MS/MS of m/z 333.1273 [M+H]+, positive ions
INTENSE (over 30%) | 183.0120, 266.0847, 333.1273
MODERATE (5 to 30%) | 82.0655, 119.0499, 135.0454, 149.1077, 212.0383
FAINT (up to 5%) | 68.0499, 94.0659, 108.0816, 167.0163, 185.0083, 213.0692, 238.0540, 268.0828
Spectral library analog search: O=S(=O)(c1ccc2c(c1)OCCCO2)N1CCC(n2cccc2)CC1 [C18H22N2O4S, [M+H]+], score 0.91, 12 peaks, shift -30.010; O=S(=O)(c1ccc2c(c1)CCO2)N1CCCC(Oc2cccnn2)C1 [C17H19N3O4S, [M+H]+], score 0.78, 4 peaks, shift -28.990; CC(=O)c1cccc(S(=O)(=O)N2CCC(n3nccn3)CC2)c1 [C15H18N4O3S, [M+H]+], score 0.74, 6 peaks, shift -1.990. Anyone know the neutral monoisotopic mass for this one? 332.1195. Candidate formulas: C17H20N2O3S (+1.7 ppm), C14H18F6O2 (-3.2 ppm), C11H22F2N2O5S (-5.2 ppm), C14H22Cl2N4O (+8.9 ppm), C14H16N6O4 (-9.9 ppm); 73 CHNOPSFCl formulas within 10 ppm. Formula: C17H20N2O3S. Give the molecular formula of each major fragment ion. 266.0847 C13H16NO3S+; 213.0692 C9H13N2O2S+; 212.0383 C9H10NO3S+; 183.0120 C8H7O3S+; 149.1077 C9H13N2+; 119.0499 C8H7O+; 108.0816 C7H10N+; 82.0655 C5H8N+. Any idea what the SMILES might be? O=S(=O)(c1ccc2c(c1)CCO2)N1CCC(n2cccc2)CC1. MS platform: Bruker timsTOF Pro 2. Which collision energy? 20 eV. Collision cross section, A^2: 178.3.
